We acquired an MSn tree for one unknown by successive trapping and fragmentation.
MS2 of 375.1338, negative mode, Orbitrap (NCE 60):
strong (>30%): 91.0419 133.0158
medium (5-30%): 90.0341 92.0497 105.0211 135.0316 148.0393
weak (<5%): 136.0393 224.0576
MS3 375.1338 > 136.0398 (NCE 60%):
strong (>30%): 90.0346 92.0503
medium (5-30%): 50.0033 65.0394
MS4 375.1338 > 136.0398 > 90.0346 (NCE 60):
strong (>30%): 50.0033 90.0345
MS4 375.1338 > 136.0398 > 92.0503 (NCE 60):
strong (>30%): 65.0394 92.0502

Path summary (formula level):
C22H19N2O4- -(C15H13NO2)-> C7H6NO2- -(CH2O2)-> C6H4N-
C22H19N2O4- -(C15H13NO2)-> C7H6NO2- -(CO2)-> C6H6N-
adduct	[M-H]-
formula	C22H20N2O4
smiles	COc1cccc(C=NNc2ccccc2C(=O)O)c1OCc1ccccc1
